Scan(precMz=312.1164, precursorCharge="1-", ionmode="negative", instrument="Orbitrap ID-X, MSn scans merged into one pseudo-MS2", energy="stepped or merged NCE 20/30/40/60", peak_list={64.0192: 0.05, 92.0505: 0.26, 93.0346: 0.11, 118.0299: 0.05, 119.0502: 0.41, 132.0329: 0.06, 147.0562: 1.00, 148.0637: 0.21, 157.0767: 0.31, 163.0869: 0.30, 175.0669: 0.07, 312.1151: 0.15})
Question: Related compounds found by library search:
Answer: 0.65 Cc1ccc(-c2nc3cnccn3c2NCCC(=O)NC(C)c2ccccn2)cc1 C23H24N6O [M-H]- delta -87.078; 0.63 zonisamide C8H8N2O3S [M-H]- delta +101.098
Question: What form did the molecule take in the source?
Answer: [M-H]-
Question: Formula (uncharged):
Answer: C17H19N3OS
Question: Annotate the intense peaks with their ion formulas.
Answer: 163.0869 C9H11N2O-; 147.0562 C8H7N2O-; 119.0502 C8H7O-
Question: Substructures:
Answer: methoxy, aniline nitrogen, benzene ring
Question: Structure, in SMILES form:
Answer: COc1ccc(C(C)=NNC(=S)Nc2cccc(C)c2)cc1
